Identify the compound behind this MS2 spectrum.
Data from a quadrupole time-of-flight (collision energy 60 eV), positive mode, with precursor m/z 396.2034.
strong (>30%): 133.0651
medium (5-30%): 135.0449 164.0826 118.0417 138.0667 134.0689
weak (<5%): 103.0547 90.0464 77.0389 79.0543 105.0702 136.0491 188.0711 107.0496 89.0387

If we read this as [M+H]+, the neutral should be 396.2034 - 1.0073 = 395.1961 Da.
62 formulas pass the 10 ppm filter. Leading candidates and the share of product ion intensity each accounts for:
C21H25N5O3 +1.0 ppm, 100%
C18H26FN5O4 -1.9 ppm, 100%
C19H30N3O4P -3.2 ppm, 100%
Coverage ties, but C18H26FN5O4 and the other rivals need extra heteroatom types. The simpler C21H25N5O3 is right (+1.0 ppm; RDBE 12).
Fragment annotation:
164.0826 C8H10N3O+, loss of C13H16N2O2
138.0667 C6H8N3O+, loss of C15H18N2O2
118.0417 C6H4N3+, loss of C15H22N2O3
Pieces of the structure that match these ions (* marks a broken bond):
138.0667 *N(*)c1nccc(OCC)n1
Assigned: 4-ethoxy-2-(4-{[5-(4-methoxyphenyl)-1,3-oxazol-2-yl]methyl}piperazin-1-yl)pyrimidine / C21H25N5O3 / CCOc1ccnc(N2CCN(Cc3ncc(-c4ccc(OC)cc4)o3)CC2)n1
